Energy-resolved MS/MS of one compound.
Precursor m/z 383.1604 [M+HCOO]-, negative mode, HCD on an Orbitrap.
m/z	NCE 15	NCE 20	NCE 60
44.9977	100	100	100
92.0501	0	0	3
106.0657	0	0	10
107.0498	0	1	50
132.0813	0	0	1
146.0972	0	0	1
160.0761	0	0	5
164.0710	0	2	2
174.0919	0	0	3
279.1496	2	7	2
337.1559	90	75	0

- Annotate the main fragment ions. 337.1559 C20H21N2O3-, 107.0498 C7H7O-, 106.0657 C7H8N-
- MolecularFormula: C20H22N2O3
- Resolved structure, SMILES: C1(=O)CC(CNC(=O)COc2ccccc2C)CN1c1ccccc1
